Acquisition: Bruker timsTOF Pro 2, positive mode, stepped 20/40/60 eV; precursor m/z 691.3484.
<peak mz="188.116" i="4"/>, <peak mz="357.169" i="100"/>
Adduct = [2M+Na]+
Formula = C20H22N4O
Fragments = 357.169 C20H22N4NaO+; 188.116 C9H15N3Na+
Rdbe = 12
Smiles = Cc1cnn(CC2CCCN2C(=O)Cc2cccc3cccnc23)c1
